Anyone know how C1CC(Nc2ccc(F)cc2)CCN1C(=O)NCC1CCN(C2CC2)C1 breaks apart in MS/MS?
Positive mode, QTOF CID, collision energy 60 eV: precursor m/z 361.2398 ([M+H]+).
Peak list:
s (> 30 %) | 82.065 [C5H8N+] 122.097 [C8H12N+] 125.071 [C6H9N2O+] 167.119 [C9H15N2O+]
m (5–30 %) | 80.050 [C5H6N+] 122.040 [C7H5FN+] 124.113 [C8H14N+] 150.072 [C9H9FN+]
Ion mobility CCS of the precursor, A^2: 195.0
